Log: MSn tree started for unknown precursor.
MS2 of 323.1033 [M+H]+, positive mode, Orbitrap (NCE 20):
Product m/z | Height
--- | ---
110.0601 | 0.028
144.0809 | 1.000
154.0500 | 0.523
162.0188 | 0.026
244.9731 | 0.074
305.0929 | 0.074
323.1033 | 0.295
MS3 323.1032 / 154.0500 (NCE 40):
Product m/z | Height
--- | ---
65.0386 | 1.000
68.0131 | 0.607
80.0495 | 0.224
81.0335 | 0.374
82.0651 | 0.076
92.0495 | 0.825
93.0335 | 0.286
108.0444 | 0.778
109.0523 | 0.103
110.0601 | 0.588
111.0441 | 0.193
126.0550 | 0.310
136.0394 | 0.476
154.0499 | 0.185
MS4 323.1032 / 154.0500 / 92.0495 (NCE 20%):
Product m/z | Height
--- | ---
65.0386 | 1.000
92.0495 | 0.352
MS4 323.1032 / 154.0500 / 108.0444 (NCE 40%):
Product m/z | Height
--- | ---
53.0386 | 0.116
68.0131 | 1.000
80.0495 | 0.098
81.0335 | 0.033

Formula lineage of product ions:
C18H15N2O4+, minus C11H7NO gives C7H8NO3+, minus CH2O3 gives C6H6N+
C18H15N2O4+, minus C11H7NO gives C7H8NO3+, minus CH2O2 gives C6H6NO+
Formula	C18H14N2O4
Name	FzM1.8
Smiles	c12ccccc1ccc(NC(=O)Nc1cc(O)cc(C(=O)O)c1)c2
